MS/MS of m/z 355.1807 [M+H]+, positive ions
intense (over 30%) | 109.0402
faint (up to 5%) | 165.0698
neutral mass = 354.1726
formula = C16H26N4O3S
smiles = Cc1cc(C(=O)N2CCC(NS(C)(=O)=O)C2)nn1C1CCCCC1
instrument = Bruker timsTOF Pro 2
collision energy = 60 eV
ccs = 187.2
